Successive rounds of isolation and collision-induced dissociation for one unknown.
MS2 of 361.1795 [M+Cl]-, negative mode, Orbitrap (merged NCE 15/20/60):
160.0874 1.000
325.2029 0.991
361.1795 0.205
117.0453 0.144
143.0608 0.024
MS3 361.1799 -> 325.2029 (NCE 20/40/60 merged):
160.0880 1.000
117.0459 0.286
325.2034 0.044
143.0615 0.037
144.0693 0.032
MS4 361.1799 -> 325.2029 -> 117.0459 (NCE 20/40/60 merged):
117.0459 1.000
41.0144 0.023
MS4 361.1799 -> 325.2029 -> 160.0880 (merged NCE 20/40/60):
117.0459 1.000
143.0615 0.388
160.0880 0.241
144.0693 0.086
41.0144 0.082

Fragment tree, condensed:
C19H26ClN4O- -(ClH)-> C19H25N4O- -(C12H20N2O)-> C7H5N2-
C19H26ClN4O- -(ClH)-> C19H25N4O- -(C10H15NO)-> C9H10N3-
What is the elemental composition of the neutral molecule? C19H26N4O. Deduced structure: CC(NC(=O)NC1CCC2CCCC2C1)c1nc2ccccc2[nH]1.
